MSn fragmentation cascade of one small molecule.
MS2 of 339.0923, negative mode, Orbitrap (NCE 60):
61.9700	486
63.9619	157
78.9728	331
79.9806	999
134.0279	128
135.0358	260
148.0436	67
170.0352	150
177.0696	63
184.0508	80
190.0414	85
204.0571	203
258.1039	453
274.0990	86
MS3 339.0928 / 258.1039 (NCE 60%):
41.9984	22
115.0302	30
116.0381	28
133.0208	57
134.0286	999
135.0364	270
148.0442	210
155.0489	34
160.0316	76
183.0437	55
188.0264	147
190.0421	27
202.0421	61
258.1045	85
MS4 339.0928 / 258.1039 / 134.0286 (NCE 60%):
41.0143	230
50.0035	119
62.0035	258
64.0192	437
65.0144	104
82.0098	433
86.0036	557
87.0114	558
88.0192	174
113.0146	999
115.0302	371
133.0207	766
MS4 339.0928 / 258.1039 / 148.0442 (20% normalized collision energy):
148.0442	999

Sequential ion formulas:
C14H16FN4O3S-, minus H3NO2S gives C14H13FN3O-, minus C7H10NO gives C7H3FN2-
{"adduct": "[M-H]-", "formula": "C14H17FN4O3S", "smiles": "NS(=O)(=O)CC1CCCN(C(=O)c2cc3nc[nH]c3cc2F)C1"}
